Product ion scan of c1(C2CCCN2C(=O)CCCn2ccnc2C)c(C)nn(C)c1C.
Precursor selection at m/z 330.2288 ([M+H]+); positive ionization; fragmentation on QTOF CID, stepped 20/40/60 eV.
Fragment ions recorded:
intense: 163.123 [C10H15N2+] 248.176 [C14H22N3O+]. moderate: 123.092 [C7H11N2+] 147.092 [C9H11N2+] 148.099 [C9H12N2+] 330.229 [C18H28N5O+]. faint: 107.073 [C7H9N+] 109.077 [C6H9N2+] 110.097 [C7H12N+] 122.097 [C8H12N+] 133.076 [C8H9N2+] 138.092 [C8H12NO+] 161.108 [C10H13N2+].
Ion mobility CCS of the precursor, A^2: 169.1
